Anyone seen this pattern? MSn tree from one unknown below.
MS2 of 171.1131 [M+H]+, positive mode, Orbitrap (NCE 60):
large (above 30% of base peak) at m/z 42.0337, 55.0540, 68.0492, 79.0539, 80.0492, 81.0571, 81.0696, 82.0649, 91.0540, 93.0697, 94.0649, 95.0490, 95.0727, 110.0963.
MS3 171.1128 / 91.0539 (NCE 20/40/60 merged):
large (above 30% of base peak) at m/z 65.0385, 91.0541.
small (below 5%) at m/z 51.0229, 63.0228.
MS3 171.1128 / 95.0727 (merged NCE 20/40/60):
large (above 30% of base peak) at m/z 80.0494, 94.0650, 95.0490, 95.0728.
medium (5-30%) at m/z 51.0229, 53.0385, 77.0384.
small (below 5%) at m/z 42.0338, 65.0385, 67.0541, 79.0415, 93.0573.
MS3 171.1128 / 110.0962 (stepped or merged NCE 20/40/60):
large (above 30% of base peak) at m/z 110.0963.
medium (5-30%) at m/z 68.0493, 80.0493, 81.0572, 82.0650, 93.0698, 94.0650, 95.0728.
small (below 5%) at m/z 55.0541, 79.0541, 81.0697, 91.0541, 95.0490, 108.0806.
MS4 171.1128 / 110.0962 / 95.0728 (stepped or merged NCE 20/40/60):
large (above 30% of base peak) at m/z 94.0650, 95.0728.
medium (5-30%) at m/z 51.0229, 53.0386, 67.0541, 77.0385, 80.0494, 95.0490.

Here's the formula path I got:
C8H15N2O2+, minus CH8N2O2 gives C7H7+
C8H15N2O2+, minus C2H6NO2 gives C6H9N+
C8H15N2O2+, minus CH3NO2 gives C7H12N+, minus CH3 gives C6H9N+
- Based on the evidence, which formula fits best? C8H14N2O2
- Propose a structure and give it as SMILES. NC1(C(=O)O)CN2CCC1CC2
